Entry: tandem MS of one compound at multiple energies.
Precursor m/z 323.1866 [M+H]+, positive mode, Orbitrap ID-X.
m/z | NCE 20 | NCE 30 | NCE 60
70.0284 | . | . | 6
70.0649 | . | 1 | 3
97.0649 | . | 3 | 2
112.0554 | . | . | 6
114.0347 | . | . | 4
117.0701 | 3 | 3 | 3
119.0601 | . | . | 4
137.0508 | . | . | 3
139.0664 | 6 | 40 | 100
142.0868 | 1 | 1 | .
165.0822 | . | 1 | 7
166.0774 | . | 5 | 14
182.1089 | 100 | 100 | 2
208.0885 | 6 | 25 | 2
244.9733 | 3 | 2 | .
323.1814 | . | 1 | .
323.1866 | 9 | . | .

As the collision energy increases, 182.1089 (C9H13FN3+) gives way to 139.0664 (C7H8FN2+) as the dominant ion.
Major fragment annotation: 208.0885 C10H11FN3O+, 182.1089 C9H13FN3+, 166.0774 C8H9FN3+, 139.0664 C7H8FN2+
Neutral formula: C16H23FN4O2
Structure, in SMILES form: CC1(CNC(=O)N2CCN(c3ncccc3F)CC2)CCOC1
